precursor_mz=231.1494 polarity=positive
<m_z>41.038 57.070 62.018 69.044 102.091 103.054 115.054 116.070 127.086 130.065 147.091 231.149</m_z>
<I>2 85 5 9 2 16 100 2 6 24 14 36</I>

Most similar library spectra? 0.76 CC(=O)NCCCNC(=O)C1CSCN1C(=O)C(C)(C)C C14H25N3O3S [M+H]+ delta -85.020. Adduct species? [M+H]+. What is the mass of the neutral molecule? 230.1419. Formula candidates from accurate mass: C14H18N2O (+0.9 ppm), C11H19FN2O2 (-4.1 ppm). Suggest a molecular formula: C14H18N2O. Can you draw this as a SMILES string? CC(C)(C)C(=O)N1N=CCC1c1ccccc1. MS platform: Orbitrap ID-X. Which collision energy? NCE 30%.
